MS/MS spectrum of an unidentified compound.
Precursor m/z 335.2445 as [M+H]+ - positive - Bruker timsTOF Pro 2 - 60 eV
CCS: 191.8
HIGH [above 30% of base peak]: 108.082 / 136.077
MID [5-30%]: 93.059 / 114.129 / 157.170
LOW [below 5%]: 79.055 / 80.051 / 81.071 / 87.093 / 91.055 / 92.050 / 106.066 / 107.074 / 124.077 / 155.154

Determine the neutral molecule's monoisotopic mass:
334.2369
State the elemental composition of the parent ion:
C18H31N4O2+
What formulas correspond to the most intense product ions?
136.077 C8H10NO+; 108.082 C7H10N+; 93.059 C6H7N+
Can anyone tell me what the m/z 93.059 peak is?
C6H7N+
Product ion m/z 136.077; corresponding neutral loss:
C10H21N3O
Which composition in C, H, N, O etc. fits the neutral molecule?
C18H30N4O2
Rings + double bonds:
6
Groups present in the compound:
tertiary amine; urea; pyridine; piperazine
Please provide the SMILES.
Cc1cc(C)c(CNC(=O)N2CCN(CCC(C)C)CC2)c(=O)[nH]1
